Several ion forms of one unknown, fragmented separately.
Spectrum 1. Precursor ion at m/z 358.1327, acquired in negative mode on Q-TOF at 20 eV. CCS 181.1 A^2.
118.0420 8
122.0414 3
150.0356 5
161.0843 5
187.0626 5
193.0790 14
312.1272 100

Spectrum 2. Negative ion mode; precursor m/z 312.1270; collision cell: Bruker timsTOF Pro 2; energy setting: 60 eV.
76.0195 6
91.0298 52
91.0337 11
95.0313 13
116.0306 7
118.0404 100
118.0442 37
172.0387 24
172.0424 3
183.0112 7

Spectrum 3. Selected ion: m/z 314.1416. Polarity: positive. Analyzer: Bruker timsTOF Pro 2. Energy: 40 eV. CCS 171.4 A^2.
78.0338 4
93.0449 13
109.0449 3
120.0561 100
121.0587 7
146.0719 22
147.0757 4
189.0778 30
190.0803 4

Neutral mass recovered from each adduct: 313.1345 from 358.1327 as [M+HCOO]-; 313.1343 from 312.1270 as [M-H]-; 313.1343 from 314.1416 as [M+H]+.
Q: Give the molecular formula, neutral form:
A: C16H16FN5O
Q: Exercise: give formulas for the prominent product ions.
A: from the [M+HCOO]- precursor, 312.1272 C16H15FN5O-; 193.0790 C10H10FN2O-; 187.0626 C9H7N4O-; 150.0356 C8H5FNO-
Q: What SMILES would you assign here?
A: CC(NC(=O)NCc1ccc(F)cc1)c1nnc2ccccn12
